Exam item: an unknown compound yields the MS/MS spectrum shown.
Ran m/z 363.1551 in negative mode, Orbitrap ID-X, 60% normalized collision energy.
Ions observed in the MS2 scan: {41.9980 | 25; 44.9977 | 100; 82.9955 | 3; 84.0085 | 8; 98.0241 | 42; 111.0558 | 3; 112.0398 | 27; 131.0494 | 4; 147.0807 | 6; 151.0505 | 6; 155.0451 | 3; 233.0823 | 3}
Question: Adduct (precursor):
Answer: [M+HCOO]-
Question: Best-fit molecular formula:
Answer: C17H22N2O4
Question: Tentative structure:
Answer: c1(CCC(C)(O)CNC(=O)CN2C(=O)CCC2=O)ccccc1
